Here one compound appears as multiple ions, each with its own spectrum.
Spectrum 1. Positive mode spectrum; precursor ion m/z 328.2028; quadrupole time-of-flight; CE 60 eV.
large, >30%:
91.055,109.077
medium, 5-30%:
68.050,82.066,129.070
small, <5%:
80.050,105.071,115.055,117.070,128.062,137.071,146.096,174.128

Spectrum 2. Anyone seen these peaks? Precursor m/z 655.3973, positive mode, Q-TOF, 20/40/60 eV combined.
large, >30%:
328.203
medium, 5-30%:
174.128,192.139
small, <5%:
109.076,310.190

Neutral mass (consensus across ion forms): 327.1955 from 328.2028 as [M+H]+; 327.1950 from 655.3973 as [2M+H]+
Suggest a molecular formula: C19H25N3O2
Can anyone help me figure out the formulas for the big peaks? from the [M+H]+ precursor, 129.070 C10H9+, 109.077 C6H9N2+, 91.055 C7H7+, 82.066 C5H8N+, 68.050 C4H6N+
Exam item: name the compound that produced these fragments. 2-(3,5-dimethyl-1H-pyrazol-4-yl)-1-[3-(hydroxymethyl)-3-phenylpiperidin-1-yl]ethan-1-one
Resolved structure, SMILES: Cc1n[nH]c(C)c1CC(=O)N1CCCC(CO)(c2ccccc2)C1
